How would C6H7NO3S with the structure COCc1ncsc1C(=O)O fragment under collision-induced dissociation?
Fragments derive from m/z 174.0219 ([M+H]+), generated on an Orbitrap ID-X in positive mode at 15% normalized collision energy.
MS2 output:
[114.001, 3]  [141.996, 100]  [156.011, 11]
[160.006, 14]  [174.022, 15]
